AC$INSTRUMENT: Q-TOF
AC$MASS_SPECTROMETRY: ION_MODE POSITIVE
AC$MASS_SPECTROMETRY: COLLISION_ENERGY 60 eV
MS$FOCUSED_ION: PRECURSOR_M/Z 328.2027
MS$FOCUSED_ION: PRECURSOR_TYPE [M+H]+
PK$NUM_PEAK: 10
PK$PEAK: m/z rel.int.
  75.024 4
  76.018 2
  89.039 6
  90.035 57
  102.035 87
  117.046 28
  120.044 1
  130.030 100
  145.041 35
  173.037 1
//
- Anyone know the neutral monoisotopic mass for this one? 327.1947
- Possible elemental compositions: C19H25N3O2 (+2.3 ppm), C9H26FN9OS (-3.3 ppm), C13H27F2N3O4 (-4.7 ppm), C11H30ClN7S (-5.4 ppm), C14H23F2N7 (-8.8 ppm); 27 CHNOPSFCl formulas within 10 ppm
- Composition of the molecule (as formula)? C19H25N3O2
- Fragment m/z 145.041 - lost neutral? C11H21NO
- What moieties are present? amide, benzene ring
- Translate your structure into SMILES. CC(C)Cn1nc(C(=O)N(C(C)C)C2CC2)c2ccccc2c1=O
